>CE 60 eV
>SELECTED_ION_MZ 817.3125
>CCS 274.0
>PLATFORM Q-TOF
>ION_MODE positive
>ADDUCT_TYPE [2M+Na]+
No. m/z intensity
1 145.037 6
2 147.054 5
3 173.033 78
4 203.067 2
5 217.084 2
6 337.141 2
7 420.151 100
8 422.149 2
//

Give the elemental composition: C19H22F3N3O3. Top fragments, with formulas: 173.033 C7H6N2NaO2+, 145.037 C6H6N2NaO+. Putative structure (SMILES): Cc1cc(CN(C)C(=O)c2nc(C)c(C)[nH]c2=O)cc(C)c1OCC(F)(F)F.
